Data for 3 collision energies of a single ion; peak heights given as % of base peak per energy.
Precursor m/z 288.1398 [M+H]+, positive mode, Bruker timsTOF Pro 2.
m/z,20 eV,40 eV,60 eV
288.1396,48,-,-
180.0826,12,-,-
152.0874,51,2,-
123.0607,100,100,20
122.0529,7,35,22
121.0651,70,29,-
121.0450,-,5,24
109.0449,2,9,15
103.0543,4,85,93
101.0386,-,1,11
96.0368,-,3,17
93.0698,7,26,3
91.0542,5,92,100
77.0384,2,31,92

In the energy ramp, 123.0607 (C8H8F+) starts as the base peak and 91.0542 (C7H7+) ends as it.
1. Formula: C17H18FNO2
2. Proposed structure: Cc1ccc(OCC(=O)NCCc2ccc(F)cc2)cc1
